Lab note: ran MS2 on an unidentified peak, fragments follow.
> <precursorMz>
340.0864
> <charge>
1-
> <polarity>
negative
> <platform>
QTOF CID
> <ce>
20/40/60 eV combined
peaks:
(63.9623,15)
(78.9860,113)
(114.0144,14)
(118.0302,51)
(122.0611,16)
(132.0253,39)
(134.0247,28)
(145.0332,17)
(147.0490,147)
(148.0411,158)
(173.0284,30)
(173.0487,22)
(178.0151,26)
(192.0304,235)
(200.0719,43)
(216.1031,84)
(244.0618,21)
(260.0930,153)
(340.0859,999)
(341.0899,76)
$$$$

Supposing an [M-H]- ion, M works out to 340.0864 + 1.0073 = 341.0937 Da.
Note: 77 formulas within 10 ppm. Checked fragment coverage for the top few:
C13H13F2N5O4 +0.3 ppm, 84%
C11H15F4N5OS +1.0 ppm, 82%
C15H19NO6S +1.1 ppm, 94%
C14H17FN3O4P -1.2 ppm, 83%
m/z 78.9860 fits C15H19NO6S (as CH3O2S-) and rules out C13H13F2N5O4.
Best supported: C15H19NO6S, mass error +1.1 ppm, RDBE 7.
Product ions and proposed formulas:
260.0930 C14H14NO4-, loss of CH4O2S
216.1031 C13H14NO2-, loss of C2H4O4S
192.0304 C9H6NO4-, loss of C6H12O2S
148.0411 C8H6NO2-, loss of C7H12O4S
147.0490 C6H11O2S-, loss of C9H7NO4
118.0302 C7H4NO-, loss of C8H14O5S
78.9860 CH3O2S-, loss of C14H15NO4
Cleavage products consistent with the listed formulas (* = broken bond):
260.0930 *C1(C(=O)Nc2ccc(C(=O)O)c(OC)c2)CCCC1
216.1031 *c1ccc(NC(=O)C2(*)CCCC2)cc1OC
192.0304 *C(=O)Nc1ccc(C(=O)O)c(OC)c1
147.0490 *C1(S(C)(=O)=O)CCCC1
The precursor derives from 4-(1-methanesulfonylcyclopentaneamido)-2-methoxybenzoic acid (C15H19NO6S), SMILES COc1cc(NC(=O)C2(S(C)(=O)=O)CCCC2)ccc1C(=O)O.
